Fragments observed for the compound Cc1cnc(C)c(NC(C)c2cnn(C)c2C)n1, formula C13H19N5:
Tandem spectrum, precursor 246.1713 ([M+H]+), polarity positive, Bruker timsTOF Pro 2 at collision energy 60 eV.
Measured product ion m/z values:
mz: [124.088,123.092,108.068,107.061,97.076,82.066,81.058,80.050]
rel_int: [49.9,100.0,23.3,48.7,60.9,19.9,23.5,49.8]
Collision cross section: 164.3
